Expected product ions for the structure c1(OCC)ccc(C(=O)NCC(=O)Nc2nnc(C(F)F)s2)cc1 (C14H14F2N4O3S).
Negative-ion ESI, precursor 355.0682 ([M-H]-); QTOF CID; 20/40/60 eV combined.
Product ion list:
355.069;71 [C14H13F2N4O3S-], 204.067;10 [C11H10NO3-], 175.028;15, 149.994;100 [C3H2F2N3S-], 129.988;8 [C3HFN3S-]
120.022;9, 92.026;3, 72.987;2
CCS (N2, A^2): 187.1
